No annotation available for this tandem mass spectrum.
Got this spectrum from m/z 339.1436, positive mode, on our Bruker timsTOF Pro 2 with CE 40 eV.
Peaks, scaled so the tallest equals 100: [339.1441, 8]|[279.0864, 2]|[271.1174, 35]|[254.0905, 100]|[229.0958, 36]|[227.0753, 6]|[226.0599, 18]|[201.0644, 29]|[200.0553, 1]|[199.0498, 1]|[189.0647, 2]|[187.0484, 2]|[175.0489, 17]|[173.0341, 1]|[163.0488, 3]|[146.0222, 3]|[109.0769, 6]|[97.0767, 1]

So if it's [M+H]+, the molecule itself is 339.1436 - 1.0073 = 338.1363 Da.
formula_candidates=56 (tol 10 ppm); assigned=C16H17F3N4O; error=+2.6 ppm; rdbe=9
Formulas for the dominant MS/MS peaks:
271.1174 C12H14F3N4+, loss of C4H4O
229.0958 C11H12F3N2+, loss of C5H6N2O
201.0644 C9H8F3N2+, loss of C7H10N2O
175.0489 C7H6F3N2+, loss of C9H12N2O
146.0222 C6H3F3N+, loss of C10H15N3O
Formula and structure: C16H17F3N4O; FC(F)(F)c1ccnc(N2CCCC(c3noc(C4CC4)n3)C2)c1
